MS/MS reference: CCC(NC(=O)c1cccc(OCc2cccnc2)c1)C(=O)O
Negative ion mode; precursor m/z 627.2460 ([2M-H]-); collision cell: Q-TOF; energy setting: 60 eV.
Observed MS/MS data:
strong (>30%): 176.072 190.087 313.119
medium (5-30%): 269.129 162.092 105.034 184.077
Collision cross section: 245.0
